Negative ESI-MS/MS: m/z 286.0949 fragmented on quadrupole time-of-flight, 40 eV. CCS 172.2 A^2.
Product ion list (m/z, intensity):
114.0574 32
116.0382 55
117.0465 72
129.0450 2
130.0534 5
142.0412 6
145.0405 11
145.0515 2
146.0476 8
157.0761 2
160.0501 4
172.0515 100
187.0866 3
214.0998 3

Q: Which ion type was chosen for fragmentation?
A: [M-H]-
Q: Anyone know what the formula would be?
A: C13H13N5O3
Q: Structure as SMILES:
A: C1C(C(=O)O)CCN1C(=O)c1ccc(-n2cnnn2)cc1
